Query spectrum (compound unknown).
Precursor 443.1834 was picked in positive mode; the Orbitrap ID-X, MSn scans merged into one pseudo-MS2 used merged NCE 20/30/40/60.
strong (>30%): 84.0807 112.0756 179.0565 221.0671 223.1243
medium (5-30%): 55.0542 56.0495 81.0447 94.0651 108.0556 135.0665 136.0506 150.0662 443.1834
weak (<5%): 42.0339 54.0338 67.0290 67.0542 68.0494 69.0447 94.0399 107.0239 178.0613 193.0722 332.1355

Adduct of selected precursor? [M+H]+
Suggest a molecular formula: C21H23FN6O4
Proposed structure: Cn1c(=O)[nH]c(=O)c2[nH]c(CCC(=O)N3CCC(C(=O)Nc4cccc(F)c4)CC3)nc21
